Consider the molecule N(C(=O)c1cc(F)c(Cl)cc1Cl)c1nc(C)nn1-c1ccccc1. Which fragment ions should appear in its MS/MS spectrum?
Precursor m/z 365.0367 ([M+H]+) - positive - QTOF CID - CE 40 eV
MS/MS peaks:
[190.9468,100 = C7H2Cl2FO+;347.0261,11 = C16H10Cl2FN4+;162.9522,6 = C6H2Cl2F+;175.0985,3;176.0825,3;290.9889,2;365.0368,2 = C16H12Cl2FN4O+]
CCS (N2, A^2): 176.8
